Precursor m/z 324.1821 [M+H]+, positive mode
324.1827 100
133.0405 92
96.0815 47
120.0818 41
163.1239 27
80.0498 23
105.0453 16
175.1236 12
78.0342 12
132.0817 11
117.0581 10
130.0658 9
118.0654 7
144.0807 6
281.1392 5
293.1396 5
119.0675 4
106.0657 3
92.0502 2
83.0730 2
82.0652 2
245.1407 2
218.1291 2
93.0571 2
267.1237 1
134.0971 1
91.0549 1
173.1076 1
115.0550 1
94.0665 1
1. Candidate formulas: C18H21N5O (+0.7 ppm), C15H22FN5O2 (-2.9 ppm), C14H29NO5S (-5.6 ppm), C14H27ClFN3O2 (-8.5 ppm), C10H22FN7O4 (+9.6 ppm); 22 CHNOPSFCl formulas within 10 ppm
2. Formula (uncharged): C18H21N5O
3. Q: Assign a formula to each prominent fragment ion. 163.1239 C10H15N2+; 133.0405 C7H5N2O+; 120.0818 C8H10N+; 96.0815 C6H10N+; 80.0498 C5H6N+
4. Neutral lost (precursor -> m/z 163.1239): C8H7N3O
5. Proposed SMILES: CN1CCC(CNC(=O)c2cc(C#N)cn2C)C1c1cccnc1
6. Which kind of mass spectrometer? Bruker timsTOF Pro 2
7. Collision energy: stepped 20/40/60 eV
8. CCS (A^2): 185.2
